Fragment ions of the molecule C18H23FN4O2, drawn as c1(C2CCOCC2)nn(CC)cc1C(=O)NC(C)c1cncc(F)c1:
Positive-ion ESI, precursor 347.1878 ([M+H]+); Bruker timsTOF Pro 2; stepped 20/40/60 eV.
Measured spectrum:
| m/z | rel. int. | ion |
|---|---|---|
| 124.0565 | 24 | C7H7FN+ |
| 133.0767 | 11 |  |
| 161.1082 | 28 |  |
| 179.1186 | 13 |  |
| 189.1033 | 11 |  |
| 206.1293 | 9 | C11H16N3O+ |
| 207.1140 | 100 | C11H15N2O2+ |
| 347.1888 | 29 | C18H24FN4O2+ |
Ion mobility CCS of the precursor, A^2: 178.9
